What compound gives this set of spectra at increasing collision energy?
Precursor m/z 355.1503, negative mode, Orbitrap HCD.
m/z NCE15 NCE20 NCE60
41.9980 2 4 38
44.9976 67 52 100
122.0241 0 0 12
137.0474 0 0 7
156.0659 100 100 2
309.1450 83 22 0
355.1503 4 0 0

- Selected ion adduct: [M+HCOO]-
- Give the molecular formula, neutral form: C15H22N2O5
- Give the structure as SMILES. O1CCC(O)(CNC(=O)Nc2ccc(OC)cc2OC)CC1
